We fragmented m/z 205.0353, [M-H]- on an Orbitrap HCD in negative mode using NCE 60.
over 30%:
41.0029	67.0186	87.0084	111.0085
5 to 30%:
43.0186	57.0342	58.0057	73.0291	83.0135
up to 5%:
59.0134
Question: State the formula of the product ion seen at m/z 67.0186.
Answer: C4H3O-
Question: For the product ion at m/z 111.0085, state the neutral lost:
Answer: C2H6O4
Question: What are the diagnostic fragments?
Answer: 59.0134 = acetate or sugar cross-ring ion
Question: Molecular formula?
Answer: C7H10O7
Question: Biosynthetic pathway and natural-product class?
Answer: Fatty acids / Fatty Acids and Conjugates / Hydroxy fatty acids
Question: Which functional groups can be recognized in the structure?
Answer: carboxylic acid; ester; alcohol; methoxy
Question: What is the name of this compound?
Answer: 3-Hydroxy-3-(methoxycarbonyl)pentanedioic acid
Question: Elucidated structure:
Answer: COC(=O)C(O)(CC(=O)O)CC(=O)O
Question: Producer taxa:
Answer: Citrus trifoliata
